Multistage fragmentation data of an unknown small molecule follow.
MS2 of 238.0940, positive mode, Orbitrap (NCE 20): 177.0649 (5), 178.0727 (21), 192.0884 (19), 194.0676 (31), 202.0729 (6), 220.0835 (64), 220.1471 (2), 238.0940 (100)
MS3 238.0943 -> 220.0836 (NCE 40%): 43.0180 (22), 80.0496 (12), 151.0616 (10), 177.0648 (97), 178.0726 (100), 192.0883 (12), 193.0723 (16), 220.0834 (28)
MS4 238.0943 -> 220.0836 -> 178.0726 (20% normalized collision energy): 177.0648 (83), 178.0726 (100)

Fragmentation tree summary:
C9H12N5O3+ -(H2O)-> C9H10N5O2+ -(C2H2O)-> C7H8N5O+
{"adduct": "[M+H]+", "formula": "C9H11N5O3", "class": "Organoheterocyclic compounds > Pteridines and derivatives > Pterins and derivatives", "smiles": "CC(O)C(O)c1cnc2[nH]c(N)nc(=O)c2n1"}
